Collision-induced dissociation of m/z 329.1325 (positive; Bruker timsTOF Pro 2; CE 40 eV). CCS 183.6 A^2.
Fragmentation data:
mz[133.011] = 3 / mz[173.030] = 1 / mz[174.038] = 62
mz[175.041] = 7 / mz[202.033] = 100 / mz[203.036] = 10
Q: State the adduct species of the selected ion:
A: [M+H]+
Q: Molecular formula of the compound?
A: C18H20N2O2S
Q: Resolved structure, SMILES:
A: C1C(NC(=O)c2ccc(-c3csc(C)n3)cc2)C1C1CCCO1
